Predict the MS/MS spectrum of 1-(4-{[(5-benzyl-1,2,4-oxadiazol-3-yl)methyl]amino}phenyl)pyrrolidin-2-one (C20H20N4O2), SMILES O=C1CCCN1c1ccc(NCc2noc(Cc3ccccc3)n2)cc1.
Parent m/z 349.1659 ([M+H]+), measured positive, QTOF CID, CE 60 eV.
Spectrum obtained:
- big peaks: 91.0543, 105.0577, 106.0653, 121.0765, 133.0767, 189.1033, 202.0982
- mid-size peaks: 104.0497, 134.0843, 146.0719, 159.0795, 160.0782, 162.0922, 184.0873, 214.0984, 215.1041
CCS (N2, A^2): 190.5
